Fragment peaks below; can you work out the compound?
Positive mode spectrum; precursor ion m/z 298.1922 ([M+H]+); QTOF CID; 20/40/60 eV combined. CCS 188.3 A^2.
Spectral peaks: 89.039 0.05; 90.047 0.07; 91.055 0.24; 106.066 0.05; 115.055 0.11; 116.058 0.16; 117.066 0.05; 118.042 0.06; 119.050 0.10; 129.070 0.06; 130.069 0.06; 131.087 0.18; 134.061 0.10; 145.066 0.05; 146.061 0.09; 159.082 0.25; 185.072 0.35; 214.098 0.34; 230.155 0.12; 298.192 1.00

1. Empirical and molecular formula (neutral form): C18H23N3O
2. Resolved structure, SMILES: CC1(C)C(NC(=O)c2cccc(Cn3ccnc3)c2)C1(C)C
